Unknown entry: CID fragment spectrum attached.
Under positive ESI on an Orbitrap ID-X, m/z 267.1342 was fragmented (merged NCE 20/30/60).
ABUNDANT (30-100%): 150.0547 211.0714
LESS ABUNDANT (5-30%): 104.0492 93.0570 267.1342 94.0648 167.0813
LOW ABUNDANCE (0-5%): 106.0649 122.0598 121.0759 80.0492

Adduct [M+H]+ -> M = 267.1342 - 1.0073 = 266.1269 Da
8 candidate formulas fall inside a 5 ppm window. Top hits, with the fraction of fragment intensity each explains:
C13H18N2O4 +1.0 ppm, 100%
C11H20F2N2OS +1.8 ppm, 47%
C7H19N6O3P +4.9 ppm, 52%
We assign C13H18N2O4, which fits the MS/MS peaks best (+1.0 ppm; RDBE = 6).
Product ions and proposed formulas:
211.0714 C9H11N2O4+, loss of butene (C4H8)
150.0547 C8H8NO2+, loss of C5H11NO2
104.0492 C7H6N+, loss of C6H13NO4
94.0648 C6H8N+, loss of C7H11NO4
93.0570 C6H7N+, loss of C7H12NO4
Suggested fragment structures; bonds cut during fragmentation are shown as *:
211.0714 *OC(=O)NC(Cc1ccncc1)C(=O)O
150.0547 *C(Cc1ccncc1)C(=O)O
104.0492 *C(*)Cc1ccncc1
94.0648 *Cc1ccncc1
Structure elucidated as CC(C)(C)OC(=O)NC(Cc1ccncc1)C(=O)O; its formula is C13H18N2O4.
